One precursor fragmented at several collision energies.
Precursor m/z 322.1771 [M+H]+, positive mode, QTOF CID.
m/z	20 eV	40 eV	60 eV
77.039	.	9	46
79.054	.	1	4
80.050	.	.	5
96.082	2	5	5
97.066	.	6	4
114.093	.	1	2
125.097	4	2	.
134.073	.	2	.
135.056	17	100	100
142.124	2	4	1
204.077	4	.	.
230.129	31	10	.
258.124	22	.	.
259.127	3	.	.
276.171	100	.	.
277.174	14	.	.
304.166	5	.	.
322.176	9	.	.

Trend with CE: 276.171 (C15H22N3O2+) dominant early, 135.056 (C7H7N2O+) dominant late.
Question: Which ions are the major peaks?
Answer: 276.171 C15H22N3O2+, 258.124 C14H16N3O2+, 230.129 C13H16N3O+, 135.056 C7H7N2O+, 77.039 C6H5+
Question: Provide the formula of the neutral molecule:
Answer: C16H23N3O4
Question: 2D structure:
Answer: C(C)OC1CC(NC(=O)c2cc(C3CC3)[nH]n2)(C(=O)O)C1(C)C
